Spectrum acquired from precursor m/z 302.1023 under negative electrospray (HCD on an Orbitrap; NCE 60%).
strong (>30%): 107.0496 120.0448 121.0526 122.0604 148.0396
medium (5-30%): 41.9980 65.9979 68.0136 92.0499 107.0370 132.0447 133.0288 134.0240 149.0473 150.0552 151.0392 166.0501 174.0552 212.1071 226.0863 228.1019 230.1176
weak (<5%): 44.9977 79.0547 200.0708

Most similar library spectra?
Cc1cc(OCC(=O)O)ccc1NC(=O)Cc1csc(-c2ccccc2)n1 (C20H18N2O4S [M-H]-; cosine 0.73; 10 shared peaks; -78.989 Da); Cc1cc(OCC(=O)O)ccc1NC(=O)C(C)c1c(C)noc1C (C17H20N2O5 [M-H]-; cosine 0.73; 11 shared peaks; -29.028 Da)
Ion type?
[M-H]-
MolecularFormula:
C16H17NO5
List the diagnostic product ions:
41.9980 = cyanate
Can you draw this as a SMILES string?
Cc1cc2c(cc1NC(=O)C1CC=CCC1C(=O)O)OCO2
